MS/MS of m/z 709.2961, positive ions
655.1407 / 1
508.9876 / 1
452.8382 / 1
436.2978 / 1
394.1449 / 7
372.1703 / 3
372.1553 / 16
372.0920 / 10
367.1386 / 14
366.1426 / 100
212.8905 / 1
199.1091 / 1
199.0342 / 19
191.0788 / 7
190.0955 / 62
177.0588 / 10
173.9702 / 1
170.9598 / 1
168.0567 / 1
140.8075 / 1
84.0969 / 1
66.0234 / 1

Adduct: [2M+Na]+
Top-ranked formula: C18H21N3O4
Formula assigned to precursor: C36H42N6NaO8+
Any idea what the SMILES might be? C(=O)(NC(C(=O)O)c1ccc2c(c1)CCO2)c1cc(C(C)C)n(C)n1
MS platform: Bruker timsTOF Pro 2
Energy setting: 40 eV
CCS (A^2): 273.6
